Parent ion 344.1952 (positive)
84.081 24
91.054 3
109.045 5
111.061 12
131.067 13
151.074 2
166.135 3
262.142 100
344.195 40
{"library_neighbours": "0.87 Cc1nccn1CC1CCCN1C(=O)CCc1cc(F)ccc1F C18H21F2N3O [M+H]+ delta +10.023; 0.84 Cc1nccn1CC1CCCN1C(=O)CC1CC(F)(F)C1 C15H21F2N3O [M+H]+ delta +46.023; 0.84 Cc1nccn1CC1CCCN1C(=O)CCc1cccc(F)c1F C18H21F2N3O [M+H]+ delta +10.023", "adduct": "[M+H]+", "formula": "C17H24F3N3O", "smiles": "Cc1cnn(CC2CCCN2C(=O)C2CCCCC2C(F)(F)F)c1", "instrument": "Bruker timsTOF Pro 2", "collision_energy": "20/40/60 eV combined", "ccs": "175.4"}
